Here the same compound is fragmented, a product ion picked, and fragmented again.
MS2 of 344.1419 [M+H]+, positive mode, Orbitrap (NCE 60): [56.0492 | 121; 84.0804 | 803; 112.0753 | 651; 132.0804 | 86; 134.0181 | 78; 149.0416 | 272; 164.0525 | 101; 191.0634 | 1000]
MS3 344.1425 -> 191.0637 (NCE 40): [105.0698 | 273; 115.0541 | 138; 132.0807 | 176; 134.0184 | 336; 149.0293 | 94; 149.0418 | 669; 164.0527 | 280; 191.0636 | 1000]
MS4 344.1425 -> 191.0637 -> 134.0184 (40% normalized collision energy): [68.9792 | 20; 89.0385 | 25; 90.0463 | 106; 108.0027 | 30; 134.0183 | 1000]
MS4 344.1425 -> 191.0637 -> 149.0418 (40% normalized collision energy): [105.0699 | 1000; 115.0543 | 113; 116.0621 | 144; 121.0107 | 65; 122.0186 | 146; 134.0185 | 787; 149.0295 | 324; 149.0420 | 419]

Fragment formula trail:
C18H22N3O2S+ -(C8H11NO2)-> C10H11N2S+ -(CH2N2)-> C9H9S+
FORMULA	C18H21N3O2S
SMILES	c1cccc(-c2csc(NC(=O)C3CCN(C(C)=O)CC3)n2)c1C
